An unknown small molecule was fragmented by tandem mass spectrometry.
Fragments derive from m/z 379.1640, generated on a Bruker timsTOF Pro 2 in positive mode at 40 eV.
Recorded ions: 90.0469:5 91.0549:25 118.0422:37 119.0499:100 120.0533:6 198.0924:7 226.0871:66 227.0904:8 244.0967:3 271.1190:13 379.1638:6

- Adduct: [M+H]+
- Top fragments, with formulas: 226.0871 C14H12NO2+, 90.0469 C7H6+
- Identify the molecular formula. C20H21F3N2O2
- Double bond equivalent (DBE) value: 10
- Which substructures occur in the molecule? amide; benzene ring; pyridine; piperidine; trifluoromethyl
- Predicted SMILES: Cc1ccc(OCc2cccc(C(=O)N3CCC(C(F)(F)F)CC3)c2)cn1
